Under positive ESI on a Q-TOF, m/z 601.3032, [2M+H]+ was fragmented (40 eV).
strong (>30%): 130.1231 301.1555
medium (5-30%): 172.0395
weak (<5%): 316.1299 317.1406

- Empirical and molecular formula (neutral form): C17H20N2O3
- What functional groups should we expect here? amide; alcohol; benzene ring; pyridine; piperidine
- Annotated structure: O=C(c1c[nH]c(=O)c2ccccc12)N1CCC(C)C(CO)C1
